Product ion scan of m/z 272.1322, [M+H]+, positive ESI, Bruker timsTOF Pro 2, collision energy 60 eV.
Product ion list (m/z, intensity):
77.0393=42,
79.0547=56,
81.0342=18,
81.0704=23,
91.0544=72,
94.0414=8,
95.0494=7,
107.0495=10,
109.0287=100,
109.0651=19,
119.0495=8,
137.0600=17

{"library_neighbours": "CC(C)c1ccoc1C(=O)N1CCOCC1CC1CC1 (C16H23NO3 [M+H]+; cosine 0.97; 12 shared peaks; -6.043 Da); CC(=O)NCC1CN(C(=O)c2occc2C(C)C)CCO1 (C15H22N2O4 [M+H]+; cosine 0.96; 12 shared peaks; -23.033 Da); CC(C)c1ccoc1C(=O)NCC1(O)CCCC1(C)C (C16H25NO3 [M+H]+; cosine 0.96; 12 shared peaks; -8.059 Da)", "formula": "C13H21NO3S", "groups": "amide; alcohol; thioether; furan", "smiles": "CSCCC(CO)NC(=O)c1occc1C(C)C"}
